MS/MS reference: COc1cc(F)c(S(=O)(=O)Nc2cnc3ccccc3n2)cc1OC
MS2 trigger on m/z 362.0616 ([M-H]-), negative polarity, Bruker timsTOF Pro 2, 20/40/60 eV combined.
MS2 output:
strong (>30%): 311.0016 [C14H5N3O4S-] 326.0255 [C15H8N3O4S-] 327.0321 [C15H9N3O4S-] 362.0624 [C16H13FN3O4S-]
medium (5-30%): 117.0463 220.0509 248.0461 252.0582 296.0143 310.0298 341.0483 342.0554 [C16H12N3O4S-]
